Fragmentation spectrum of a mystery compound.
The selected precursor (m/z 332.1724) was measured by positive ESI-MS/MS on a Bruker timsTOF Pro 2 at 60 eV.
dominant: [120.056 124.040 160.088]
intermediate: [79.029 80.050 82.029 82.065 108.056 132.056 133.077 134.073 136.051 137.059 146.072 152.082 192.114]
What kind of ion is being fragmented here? [M+H]+. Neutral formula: C16H21N5O3. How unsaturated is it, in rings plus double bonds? 9. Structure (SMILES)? C1C(OC)CC(CNC(=O)c2nc(C)oc2C)N1c1ccncn1.
